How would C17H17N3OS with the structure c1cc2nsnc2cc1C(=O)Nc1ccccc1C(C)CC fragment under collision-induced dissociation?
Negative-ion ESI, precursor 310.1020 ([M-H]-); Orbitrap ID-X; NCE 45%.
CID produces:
	107.991:0.04
	108.986:0.11
	135.002:0.63 C6H3N2S-
	153.012:1.00
	174.092:0.05 C11H12NO-
	310.101:0.12 C17H16N3OS-
